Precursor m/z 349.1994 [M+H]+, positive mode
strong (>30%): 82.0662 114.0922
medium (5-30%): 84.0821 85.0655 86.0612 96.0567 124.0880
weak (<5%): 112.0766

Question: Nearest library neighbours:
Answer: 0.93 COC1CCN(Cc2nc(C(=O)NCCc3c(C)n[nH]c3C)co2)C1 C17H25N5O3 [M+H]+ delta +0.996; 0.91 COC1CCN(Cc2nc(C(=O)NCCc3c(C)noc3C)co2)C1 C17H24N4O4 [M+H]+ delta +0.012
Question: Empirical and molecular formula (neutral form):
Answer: C16H24N6O3
Question: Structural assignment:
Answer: CCn1nc(C)c(CNC(=O)c2coc(CN3CCC(OC)C3)n2)n1
Question: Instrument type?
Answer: Bruker timsTOF Pro 2
Question: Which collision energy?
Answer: 60 eV
Question: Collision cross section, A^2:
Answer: 193.0
